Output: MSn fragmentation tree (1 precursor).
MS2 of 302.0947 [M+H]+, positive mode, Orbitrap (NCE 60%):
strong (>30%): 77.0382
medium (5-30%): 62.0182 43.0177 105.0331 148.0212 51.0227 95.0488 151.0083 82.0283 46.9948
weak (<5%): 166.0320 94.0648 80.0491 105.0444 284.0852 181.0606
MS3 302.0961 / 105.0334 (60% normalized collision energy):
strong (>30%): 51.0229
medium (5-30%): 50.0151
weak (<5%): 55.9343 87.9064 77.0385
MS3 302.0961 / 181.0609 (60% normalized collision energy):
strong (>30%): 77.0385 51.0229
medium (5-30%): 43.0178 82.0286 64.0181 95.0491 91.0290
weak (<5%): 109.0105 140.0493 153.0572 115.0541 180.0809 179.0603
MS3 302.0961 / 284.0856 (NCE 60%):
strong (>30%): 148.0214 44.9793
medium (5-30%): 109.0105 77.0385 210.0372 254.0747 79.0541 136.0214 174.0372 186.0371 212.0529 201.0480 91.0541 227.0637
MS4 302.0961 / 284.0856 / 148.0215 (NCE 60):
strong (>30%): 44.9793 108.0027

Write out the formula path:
C15H16N3O2S+, minus C8H11N3OS gives C7H5O+
C15H16N3O2S+, minus H2O gives C15H14N3OS+, minus C7H8N2O gives C8H6NS+
Formula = C15H15N3O2S
Smiles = c1cccc(NC(=O)c2cc3c(nn2)CCOC3)c1SC
Name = N-[2-(methylsulfanyl)phenyl]-5H,7H,8H-pyrano[4,3-c]pyridazine-3-carboxamide
